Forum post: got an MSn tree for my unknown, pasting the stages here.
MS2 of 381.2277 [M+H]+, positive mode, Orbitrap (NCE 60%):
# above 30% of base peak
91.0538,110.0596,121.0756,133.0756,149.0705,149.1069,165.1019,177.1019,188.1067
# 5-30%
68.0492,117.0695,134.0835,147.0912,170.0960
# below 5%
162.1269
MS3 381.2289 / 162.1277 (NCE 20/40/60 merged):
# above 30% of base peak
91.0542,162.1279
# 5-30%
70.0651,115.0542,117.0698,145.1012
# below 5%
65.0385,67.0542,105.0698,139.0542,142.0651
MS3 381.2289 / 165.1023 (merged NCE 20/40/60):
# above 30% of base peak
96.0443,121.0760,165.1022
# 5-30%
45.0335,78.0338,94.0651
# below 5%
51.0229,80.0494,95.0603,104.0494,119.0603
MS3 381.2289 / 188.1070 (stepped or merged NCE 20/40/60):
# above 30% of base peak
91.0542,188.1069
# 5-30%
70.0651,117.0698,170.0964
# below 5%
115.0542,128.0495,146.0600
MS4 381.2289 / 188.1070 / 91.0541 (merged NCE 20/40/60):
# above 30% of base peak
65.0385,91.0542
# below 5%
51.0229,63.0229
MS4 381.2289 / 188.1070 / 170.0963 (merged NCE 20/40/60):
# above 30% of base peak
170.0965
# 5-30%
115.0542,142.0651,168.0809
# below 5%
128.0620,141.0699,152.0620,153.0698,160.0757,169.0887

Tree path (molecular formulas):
C22H29N4O2+, minus C11H13N3O2 gives C11H16N+
C22H29N4O2+, minus C13H16N2O gives C9H13N2O+
C22H29N4O2+, minus C10H15N3O gives C12H14NO+, minus C5H7NO gives C7H7+
C22H29N4O2+, minus C10H15N3O gives C12H14NO+, minus H2O gives C12H12N+
Formula	C22H28N4O2
Smiles	O=C(NCc1cccnc1N1CCOCC1)N1CCCC1Cc1ccccc1
